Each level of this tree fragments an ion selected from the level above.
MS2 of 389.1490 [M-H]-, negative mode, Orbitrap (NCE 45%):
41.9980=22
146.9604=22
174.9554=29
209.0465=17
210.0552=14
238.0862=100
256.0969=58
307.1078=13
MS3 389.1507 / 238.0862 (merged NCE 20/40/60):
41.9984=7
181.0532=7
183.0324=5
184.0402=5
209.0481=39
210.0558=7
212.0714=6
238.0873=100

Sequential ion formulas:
C23H21N2O4-, minus C8H9NO2 gives C15H12NO2-
1. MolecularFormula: C23H22N2O4
2. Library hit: 10-ETHYL-N-[1-(2-FURYL)-2-PROPANYL]-11-OXO-10,11-DIHYDRODIBENZO[B,F][1,4]OXAZEPINE-8-CARBOXAMIDE
3. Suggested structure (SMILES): CCN1C(=O)c2ccccc2Oc2ccc(C(=O)NC(C)Cc3ccco3)cc21
